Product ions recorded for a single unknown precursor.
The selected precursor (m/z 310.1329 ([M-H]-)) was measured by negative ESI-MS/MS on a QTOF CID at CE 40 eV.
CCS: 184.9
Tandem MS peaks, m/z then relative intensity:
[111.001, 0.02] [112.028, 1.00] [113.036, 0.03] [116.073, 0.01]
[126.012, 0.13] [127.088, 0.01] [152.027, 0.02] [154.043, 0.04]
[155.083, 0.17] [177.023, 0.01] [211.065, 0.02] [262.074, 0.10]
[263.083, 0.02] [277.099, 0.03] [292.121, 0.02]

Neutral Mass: 311.1401
Precursor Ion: C15H21ClN3O2-
Fragments: 262.074 C13H13ClN3O-, 155.083 C7H11N2O2-, 154.043 C8H9ClN-, 126.012 C6H5ClN-, 113.036 C4H5N2O2-
Formula: C15H22ClN3O2
Smiles: CCNc1ccc(Cl)cc1C(=O)NC(C(=O)NC)C(C)C
